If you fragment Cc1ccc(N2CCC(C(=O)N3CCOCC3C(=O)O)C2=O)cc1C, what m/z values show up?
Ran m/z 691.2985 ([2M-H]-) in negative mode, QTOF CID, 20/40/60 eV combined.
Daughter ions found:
{"data": [[345.145,100],[130.051,42],[301.155,24],[188.108,20]]}
